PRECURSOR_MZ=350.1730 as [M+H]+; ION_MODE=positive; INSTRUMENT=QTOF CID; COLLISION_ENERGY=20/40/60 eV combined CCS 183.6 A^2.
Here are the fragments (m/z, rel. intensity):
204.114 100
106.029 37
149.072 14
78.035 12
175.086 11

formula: C18H19N7O
rdbe: 13
smiles: O=C(c1cccnc1)N1CCN(Cc2nnnn2-c2ccccc2)CC1
name: 1-[(1-phenyl-1H-1,2,3,4-tetrazol-5-yl)methyl]-4-(pyridine-3-carbonyl)piperazine
